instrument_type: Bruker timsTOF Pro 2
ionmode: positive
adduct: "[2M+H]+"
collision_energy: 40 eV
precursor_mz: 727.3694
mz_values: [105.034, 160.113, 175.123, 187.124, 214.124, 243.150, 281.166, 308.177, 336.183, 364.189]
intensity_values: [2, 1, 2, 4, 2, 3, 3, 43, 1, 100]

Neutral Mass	363.1808
Formula	C19H21N7O
Rdbe	13
Groups	amide, benzene ring, pyrrolidine
Smiles	O=C(NCC12CCCC1CN(c1ccc3nnnn3n1)C2)c1ccccc1
